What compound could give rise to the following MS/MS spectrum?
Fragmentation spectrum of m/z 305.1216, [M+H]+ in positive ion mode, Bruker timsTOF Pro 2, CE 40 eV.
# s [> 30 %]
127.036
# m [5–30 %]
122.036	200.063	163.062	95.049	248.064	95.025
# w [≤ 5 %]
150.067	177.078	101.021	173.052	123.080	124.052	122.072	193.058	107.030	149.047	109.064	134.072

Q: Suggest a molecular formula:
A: C15H14F2N4O
Q: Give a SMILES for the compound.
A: Nc1ncncc1C(=O)N(Cc1ccc(F)cc1F)C1CC1
